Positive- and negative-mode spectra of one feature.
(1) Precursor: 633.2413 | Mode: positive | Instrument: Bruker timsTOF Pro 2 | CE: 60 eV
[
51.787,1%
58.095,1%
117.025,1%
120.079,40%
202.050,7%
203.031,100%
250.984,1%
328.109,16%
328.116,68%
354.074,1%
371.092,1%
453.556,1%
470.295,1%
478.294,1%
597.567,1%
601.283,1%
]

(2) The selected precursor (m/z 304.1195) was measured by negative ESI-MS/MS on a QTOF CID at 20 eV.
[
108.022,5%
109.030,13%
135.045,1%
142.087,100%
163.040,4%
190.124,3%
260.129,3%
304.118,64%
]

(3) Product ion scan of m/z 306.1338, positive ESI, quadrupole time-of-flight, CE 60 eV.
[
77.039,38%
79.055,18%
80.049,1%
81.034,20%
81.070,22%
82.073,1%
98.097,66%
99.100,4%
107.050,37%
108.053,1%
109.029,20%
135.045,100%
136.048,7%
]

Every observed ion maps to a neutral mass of 305.1260 from 633.2413 as [2M+Na]+; 305.1268 from 304.1195 as [M-H]-; 305.1265 from 306.1338 as [M+H]+.
Q: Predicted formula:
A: C16H19NO5
Q: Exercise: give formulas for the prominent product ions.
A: from the [M+H]+ precursor, 135.045 C8H7O2+, 107.050 C7H7O+, 98.097 C6H12N+, 81.070 C6H9+, 77.039 C6H5+
Q: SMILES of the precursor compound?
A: O=C(NC1(C(=O)O)CCCCC1)C1COc2ccccc2O1
